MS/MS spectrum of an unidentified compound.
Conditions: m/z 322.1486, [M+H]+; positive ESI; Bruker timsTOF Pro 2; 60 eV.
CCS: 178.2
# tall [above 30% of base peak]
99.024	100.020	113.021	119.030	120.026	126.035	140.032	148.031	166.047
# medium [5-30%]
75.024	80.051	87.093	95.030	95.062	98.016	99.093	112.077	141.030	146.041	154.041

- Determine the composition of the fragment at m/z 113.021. C6H3F2+
- Loss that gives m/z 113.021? C9H15N5O
- Which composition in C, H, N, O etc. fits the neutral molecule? C15H17F2N5O
- Rings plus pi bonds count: 9
- What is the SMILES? CC(=O)N1CCN(Cc2cn(-c3c(F)cccc3F)nn2)CC1
